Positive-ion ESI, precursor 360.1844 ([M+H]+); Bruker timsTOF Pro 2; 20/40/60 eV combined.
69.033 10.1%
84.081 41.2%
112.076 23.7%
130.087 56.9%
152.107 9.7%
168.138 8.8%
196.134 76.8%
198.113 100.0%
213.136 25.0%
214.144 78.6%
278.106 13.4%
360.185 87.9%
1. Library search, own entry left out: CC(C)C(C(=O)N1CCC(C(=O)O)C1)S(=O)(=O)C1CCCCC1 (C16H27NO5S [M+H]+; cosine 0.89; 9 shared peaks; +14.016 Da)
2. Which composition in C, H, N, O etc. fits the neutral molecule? C17H29NO5S
3. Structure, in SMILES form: C1CCC(S(=O)(=O)C(C(=O)N2CCC(C)(C(=O)O)C2)C(C)C)CC1
4. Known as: 1-[2-(cyclohexanesulfonyl)-3-methylbutanoyl]-3-methylpyrrolidine-3-carboxylic acid
